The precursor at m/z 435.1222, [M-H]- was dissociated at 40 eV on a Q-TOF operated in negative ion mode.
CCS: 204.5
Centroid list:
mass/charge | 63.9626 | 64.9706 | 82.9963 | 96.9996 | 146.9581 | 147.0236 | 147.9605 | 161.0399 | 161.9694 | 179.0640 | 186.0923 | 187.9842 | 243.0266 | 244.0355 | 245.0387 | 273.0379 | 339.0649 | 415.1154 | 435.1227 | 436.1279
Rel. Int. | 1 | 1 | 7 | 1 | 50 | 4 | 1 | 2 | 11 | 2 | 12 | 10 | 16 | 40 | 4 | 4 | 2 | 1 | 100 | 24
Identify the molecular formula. C21H25FN2O3S2
Inferred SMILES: O=C(N1CCC(NS(=O)(=O)c2cccs2)CC1)C1(c2ccccc2F)CCCC1
Common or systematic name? N-{1-[1-(2-fluorophenyl)cyclopentanecarbonyl]piperidin-4-yl}thiophene-2-sulfonamide
